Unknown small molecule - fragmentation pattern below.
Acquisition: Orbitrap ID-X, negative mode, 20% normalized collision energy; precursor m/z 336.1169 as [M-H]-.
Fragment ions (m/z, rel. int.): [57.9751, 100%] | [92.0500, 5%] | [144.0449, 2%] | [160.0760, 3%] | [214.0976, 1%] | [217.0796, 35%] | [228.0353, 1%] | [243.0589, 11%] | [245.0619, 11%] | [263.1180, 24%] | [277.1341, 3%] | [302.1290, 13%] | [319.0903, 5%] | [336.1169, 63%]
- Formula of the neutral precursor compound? C19H19N3OS
- Top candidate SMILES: CC1=C(C(=O)Nc2ccccc2)C(c2ccccc2)NC(=S)N1C
